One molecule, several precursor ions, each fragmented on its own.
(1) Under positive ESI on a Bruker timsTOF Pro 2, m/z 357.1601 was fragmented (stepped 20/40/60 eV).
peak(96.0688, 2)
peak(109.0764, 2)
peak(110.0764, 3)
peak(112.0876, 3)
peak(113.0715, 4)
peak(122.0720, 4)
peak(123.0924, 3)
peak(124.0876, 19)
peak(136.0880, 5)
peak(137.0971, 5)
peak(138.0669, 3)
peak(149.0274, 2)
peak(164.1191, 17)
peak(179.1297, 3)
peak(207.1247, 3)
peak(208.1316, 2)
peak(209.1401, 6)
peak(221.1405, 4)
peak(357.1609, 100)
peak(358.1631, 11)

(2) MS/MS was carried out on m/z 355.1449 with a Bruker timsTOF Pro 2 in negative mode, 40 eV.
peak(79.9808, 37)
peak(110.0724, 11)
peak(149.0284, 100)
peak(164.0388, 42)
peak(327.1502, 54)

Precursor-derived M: 356.1528 from 357.1601 as [M+H]+; 356.1522 from 355.1449 as [M-H]-.
What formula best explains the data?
C15H24N4O4S
Which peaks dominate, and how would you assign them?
from the [M+H]+ precursor, 209.1401 C10H17N4O+, 164.1191 C9H14N3+, 136.0880 C7H10N3+, 124.0876 C6H10N3+, 113.0715 C5H9N2O+
Proposed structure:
Cc1cc(N2CCCC(NS(=O)(=O)CC3CCOC3)C2=O)n(C)n1
Chemical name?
N-[1-(1,3-dimethyl-1H-pyrazol-5-yl)-2-oxopiperidin-3-yl]-1-(oxolan-3-yl)methanesulfonamide
